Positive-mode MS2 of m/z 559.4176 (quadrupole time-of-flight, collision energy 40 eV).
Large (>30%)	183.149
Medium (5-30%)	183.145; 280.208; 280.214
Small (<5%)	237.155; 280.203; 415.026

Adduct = [2M+H]+
Formula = C14H25N5O
Precursor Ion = C28H51N10O2+
Fragments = 280.214 C14H26N5O+; 183.149 C10H19N2O+
Smiles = c1(CC)nncn1CCNC(=O)N1CCCC(C)CC1
